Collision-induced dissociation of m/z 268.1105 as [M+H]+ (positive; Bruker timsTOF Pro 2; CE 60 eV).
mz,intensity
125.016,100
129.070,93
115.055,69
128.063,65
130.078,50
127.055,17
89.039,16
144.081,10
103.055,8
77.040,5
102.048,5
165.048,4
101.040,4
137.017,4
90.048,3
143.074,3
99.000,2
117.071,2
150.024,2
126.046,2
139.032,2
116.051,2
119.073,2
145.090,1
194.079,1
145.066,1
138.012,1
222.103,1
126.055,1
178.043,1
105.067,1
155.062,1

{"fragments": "144.081 C10H10N+, 130.078 C10H10+, 129.070 C10H9+, 128.063 C10H8+, 127.055 C10H7+, 125.016 C7H6Cl+, 115.055 C9H7+, 89.039 C7H5+", "formula": "C14H18ClNO2", "groups": "amide, alcohol, benzene ring, pyrrolidine, aryl chloride", "smiles": "CC(C)(O)C(=O)N1CCC(c2ccc(Cl)cc2)C1", "name": "1-[3-(4-chlorophenyl)pyrrolidin-1-yl]-2-hydroxy-2-methylpropan-1-one"}
